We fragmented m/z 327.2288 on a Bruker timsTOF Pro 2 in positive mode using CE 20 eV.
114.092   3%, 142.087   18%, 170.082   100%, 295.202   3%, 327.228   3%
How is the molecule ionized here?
[M+H]+
Formula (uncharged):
C17H30N2O4
Label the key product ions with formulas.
170.082 C8H12NO3+, 142.087 C7H12NO2+, 114.092 C6H12NO+
Output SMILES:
COC1CCC(CCNC(=O)CN2CCCCC(O)C2=O)CC1
